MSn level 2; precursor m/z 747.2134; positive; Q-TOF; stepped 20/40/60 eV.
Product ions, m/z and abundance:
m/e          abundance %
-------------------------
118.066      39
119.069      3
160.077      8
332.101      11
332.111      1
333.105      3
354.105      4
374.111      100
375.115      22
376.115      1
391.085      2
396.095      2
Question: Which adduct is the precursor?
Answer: [2M+H]+
Question: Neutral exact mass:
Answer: 373.1038
Question: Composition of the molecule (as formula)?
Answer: C19H14F3N3O2
Question: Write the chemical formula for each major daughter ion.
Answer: 374.111 C19H15F3N3O2+, 354.105 C19H14F2N3O2+, 332.101 C17H13F3N3O+
Question: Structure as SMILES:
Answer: CC(=O)N1c2ccccc2CC1c1nc(C(F)(F)c2ccc(F)cc2)no1
